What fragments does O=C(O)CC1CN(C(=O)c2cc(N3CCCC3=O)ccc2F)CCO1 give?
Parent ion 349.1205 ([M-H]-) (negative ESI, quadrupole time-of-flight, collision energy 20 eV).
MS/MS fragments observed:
178.068; 23% C10H9FNO- / 222.057; 32% C11H9FNO3- / 240.090; 3% / 241.098; 5% C14H13N2O2- / 255.115; 20% C12H16FN2O3- / 265.099; 4% C16H13N2O2- / 267.116; 4% C13H16FN2O3- / 285.125; 21% C16H17N2O3- / 349.121; 100% C17H18FN2O5-
